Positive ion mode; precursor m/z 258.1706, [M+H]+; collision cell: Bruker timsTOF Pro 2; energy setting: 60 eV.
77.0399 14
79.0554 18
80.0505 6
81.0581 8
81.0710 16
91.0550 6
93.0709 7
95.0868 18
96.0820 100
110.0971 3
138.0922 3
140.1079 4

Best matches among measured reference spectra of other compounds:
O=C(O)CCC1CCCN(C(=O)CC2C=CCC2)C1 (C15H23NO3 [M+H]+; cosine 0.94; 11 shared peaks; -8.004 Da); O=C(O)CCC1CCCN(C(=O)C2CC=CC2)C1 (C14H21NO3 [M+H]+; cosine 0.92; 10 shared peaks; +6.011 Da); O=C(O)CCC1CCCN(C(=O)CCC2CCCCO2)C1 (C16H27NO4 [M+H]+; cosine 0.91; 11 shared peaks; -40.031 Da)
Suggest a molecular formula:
C13H23NO4
What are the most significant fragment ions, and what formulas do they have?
96.0820 C6H10N+; 95.0868 C7H11+; 79.0554 C6H7+
What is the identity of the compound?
3-[1-(3-methoxybutanoyl)piperidin-3-yl]propanoic acid
Annotated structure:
C1CCN(C(=O)CC(C)OC)CC1CCC(=O)O
